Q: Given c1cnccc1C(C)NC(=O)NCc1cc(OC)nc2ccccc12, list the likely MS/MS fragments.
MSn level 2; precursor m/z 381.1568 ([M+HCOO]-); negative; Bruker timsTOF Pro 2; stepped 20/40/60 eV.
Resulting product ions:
peakList = [(143.0376, 5), (158.0612, 9, "C10H8NO-"), (171.0563, 12, "C10H7N2O-"), (172.0639, 20), (187.0881, 100, "C11H11N2O-"), (213.0674, 5, "C12H9N2O2-"), (335.1508, 78, "C19H19N4O2-")]
Ion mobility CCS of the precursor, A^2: 266.6
